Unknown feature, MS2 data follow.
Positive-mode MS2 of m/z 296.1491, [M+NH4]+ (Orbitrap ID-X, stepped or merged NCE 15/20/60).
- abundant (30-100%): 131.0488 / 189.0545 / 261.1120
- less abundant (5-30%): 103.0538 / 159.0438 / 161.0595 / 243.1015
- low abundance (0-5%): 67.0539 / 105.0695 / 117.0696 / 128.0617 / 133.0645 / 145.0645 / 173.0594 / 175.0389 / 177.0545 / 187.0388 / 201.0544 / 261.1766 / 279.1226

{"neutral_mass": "278.1154", "fragments": "261.1120 C15H17O4+, 243.1015 C15H15O3+, 189.0545 C11H9O3+, 161.0595 C10H9O2+, 159.0438 C10H7O2+, 131.0488 C9H7O+, 103.0538 C8H7+", "formula": "C15H18O5", "class": "Coumarins and derivatives", "np_class": "Shikimates and Phenylpropanoids / Coumarins", "smiles": "COc1ccc2ccc(=O)oc2c1CC(O)C(C)(C)O", "name": "Meranzin", "reported_from": "Murraya paniculata, Phebalium tuberculosum, Murraya gleniei, Phebalium filifolium, among others"}
